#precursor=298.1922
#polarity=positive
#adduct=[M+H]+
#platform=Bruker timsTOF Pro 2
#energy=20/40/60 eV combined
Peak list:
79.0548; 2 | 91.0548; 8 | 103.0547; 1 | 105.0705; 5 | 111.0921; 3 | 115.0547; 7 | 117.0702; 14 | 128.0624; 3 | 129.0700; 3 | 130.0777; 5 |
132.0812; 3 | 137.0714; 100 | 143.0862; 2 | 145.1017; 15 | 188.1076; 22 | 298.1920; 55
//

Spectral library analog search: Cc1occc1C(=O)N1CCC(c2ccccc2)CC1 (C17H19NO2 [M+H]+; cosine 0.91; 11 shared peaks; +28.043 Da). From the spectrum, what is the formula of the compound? C18H23N3O. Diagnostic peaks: 91.0548 = benzyl/tropylium. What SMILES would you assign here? C(=O)(c1c(C)nn(C)c1C)N1CCc2ccccc2C1CC.
